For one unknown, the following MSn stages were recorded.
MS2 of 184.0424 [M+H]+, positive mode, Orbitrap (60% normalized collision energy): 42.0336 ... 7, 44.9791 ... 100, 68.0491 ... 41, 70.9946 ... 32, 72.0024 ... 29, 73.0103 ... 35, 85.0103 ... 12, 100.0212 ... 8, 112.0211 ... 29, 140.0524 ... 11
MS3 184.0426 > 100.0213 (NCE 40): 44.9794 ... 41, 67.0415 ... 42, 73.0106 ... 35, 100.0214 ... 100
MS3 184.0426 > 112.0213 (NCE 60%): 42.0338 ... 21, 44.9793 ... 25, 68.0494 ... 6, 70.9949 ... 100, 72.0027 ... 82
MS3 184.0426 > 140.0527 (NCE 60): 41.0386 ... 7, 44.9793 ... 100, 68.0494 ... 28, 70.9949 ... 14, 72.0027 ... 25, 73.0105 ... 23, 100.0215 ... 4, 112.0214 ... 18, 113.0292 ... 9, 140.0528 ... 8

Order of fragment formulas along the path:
C8H10NO2S+ -(C4H4O2)-> C4H6NS+
C8H10NO2S+ -(C3H4O2)-> C5H6NS+
C8H10NO2S+ -(CO2)-> C7H10NS+
formula	C8H9NO2S
smiles	Cc1nc(C2CC2)sc1C(=O)O
name	2-cyclopropyl-4-methyl-1,3-thiazole-5-carboxylic acid
